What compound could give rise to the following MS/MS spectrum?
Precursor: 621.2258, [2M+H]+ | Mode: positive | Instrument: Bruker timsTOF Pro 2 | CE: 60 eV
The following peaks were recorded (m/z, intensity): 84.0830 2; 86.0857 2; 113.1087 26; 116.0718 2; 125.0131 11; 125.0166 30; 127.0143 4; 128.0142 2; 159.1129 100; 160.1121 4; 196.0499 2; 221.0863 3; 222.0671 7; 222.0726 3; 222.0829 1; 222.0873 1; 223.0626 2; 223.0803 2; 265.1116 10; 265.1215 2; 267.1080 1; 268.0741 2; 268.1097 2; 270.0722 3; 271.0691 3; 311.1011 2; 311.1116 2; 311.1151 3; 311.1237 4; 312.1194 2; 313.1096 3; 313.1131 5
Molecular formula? C15H19ClN2O3
Structure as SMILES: CC(C(=O)O)N1CCN(C(=O)Cc2ccccc2Cl)CC1
